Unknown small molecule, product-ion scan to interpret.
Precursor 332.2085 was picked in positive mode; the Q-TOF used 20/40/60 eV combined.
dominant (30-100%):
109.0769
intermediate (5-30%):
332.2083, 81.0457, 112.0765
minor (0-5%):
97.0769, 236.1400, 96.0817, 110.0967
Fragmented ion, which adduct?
[M+H]+
Determine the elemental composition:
C17H25N5O2
Annotated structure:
CCn1cncc1CN1CCCC(O)(Cc2nc(C3CC3)no2)C1
